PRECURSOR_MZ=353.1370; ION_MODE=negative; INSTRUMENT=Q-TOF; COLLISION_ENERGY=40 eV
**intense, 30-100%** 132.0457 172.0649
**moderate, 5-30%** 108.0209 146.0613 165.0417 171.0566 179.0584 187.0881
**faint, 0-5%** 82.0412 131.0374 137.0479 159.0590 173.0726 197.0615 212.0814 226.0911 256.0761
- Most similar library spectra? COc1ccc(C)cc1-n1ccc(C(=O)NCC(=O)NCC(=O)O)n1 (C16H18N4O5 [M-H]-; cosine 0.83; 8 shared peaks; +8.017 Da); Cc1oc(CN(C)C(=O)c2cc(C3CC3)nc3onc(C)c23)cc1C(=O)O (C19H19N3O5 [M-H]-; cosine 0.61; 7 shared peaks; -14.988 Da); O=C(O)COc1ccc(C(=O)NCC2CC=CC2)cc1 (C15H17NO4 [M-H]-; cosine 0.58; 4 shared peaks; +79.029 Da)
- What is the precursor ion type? [M-H]-
- Calc. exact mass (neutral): 354.1440
- Formula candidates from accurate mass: C17H18N6O3 (+0.7 ppm), C9H19F5N6O3 (+1.1 ppm), C16H31ClO2S2 (-3.2 ppm), C16H23ClN4O3 (-4.5 ppm); 74 CHNOPSFCl formulas within 10 ppm
- What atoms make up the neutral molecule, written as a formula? C17H18N6O3
- MS2 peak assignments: 187.0881 C11H11N2O-, 171.0566 C10H7N2O-, 165.0417 C6H5N4O2-, 108.0209 C4H2N3O-, 82.0412 C3H4N3-
- Annotated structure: COc1ccc(C)cc1-n1ccc(C(=O)NCC(=O)Nc2cn[nH]c2)n1
